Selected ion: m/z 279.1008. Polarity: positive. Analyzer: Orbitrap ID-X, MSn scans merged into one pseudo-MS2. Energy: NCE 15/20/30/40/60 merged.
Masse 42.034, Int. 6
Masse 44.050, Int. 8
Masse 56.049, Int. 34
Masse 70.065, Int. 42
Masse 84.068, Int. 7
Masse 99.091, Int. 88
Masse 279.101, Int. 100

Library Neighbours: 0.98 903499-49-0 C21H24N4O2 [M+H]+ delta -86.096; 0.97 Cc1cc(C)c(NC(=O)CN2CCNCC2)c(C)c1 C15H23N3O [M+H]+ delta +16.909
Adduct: [M+H]+
Neutral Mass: 278.0934
Candidate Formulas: C13H15ClN4O (+0.3 ppm), C8H12F2N6O3 (-1.3 ppm), C11H11FN6O2 (+2.8 ppm); 17 CHNOPSFCl formulas within 5 ppm
Formula: C13H15ClN4O
Precursor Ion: C13H16ClN4O+
Smiles: O=c1nc(CN2CCNCC2)[nH]c2ccc(Cl)cc12
